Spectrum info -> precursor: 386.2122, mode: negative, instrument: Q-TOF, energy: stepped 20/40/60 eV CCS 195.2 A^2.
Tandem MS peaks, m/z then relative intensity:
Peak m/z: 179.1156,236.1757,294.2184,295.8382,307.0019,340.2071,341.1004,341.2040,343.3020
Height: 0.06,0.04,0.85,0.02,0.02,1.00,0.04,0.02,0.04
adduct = [M+HCOO]-
neutral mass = 341.2137
formula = C17H31N3O2S
name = (4S)-N-{[1-(2,2-dimethylmorpholin-4-yl)cyclohexyl]methyl}-1,3-thiazolidine-4-carboxamide
smiles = C1NC(C(=O)NCC2(N3CCOC(C)(C)C3)CCCCC2)CS1
